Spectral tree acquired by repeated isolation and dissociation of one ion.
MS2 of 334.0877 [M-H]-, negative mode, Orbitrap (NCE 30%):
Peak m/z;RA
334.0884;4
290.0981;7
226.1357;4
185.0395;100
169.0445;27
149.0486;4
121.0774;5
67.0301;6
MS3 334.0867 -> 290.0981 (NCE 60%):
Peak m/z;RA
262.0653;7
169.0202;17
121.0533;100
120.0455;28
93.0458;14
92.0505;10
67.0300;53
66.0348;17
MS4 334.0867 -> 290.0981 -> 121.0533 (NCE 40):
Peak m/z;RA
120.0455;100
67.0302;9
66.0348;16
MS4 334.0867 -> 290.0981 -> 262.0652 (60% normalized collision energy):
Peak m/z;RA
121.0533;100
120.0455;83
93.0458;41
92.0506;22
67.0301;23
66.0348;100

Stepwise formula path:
C15H16N3O4S- -(CO2)-> C14H16N3O2S- -(C7H9N2OS)-> C7H7NO-
C15H16N3O4S- -(CO2)-> C14H16N3O2S- -(C2H4)-> C12H12N3O2S-
1. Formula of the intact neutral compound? C15H17N3O4S
2. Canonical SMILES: CN(c1ccc(C(=O)O)cc1)S(=O)(=O)c1ccnn1C1CCC1
